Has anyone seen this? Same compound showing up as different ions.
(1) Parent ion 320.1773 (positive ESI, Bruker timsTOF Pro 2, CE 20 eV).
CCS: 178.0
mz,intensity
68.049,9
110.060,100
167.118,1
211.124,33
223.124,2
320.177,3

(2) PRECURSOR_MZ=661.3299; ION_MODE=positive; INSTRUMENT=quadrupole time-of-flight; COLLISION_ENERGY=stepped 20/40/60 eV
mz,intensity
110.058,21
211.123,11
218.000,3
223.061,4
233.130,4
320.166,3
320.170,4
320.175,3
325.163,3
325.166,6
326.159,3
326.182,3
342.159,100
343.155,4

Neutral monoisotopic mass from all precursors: 319.1700 from 320.1773 as [M+H]+, 319.1703 from 661.3299 as [2M+Na]+.
Predicted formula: C17H22FN3O2. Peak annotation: from the [M+H]+ precursor, 211.124 C11H16FN2O+; 110.060 C6H8NO+; 68.049 C4H6N+. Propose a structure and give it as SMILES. Cc1ccc(F)cc1NC(=O)C(C)N(C)Cc1c(C)noc1C.
